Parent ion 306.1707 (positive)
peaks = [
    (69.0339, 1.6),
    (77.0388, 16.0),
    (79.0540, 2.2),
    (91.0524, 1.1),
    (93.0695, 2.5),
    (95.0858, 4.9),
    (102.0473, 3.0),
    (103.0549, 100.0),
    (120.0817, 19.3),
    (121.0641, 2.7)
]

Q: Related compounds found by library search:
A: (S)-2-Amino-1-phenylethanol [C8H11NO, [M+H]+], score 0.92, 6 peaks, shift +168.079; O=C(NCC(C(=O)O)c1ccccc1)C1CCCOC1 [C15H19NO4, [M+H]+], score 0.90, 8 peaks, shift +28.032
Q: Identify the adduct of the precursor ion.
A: [M+H]+
Q: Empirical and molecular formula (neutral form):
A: C17H23NO4
Q: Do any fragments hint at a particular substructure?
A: 77.0388 = phenyl
Q: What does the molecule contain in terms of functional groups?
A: carboxylic acid; amide; benzene ring
Q: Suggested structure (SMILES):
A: CC(C)C1OCCC1C(=O)NC(C)(C(=O)O)c1ccccc1
Q: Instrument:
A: Bruker timsTOF Pro 2
Q: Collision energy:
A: 60 eV
Q: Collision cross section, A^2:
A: 171.6
